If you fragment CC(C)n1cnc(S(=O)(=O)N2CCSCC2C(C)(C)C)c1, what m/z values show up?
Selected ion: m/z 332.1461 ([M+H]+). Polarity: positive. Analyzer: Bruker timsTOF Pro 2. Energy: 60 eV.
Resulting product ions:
(79.054,132)
(81.071,158)
(87.001,90)
(88.022,155)
(109.076,138)
(116.005,121)
(130.992,999)
(173.039,290)
Collision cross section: 176.2
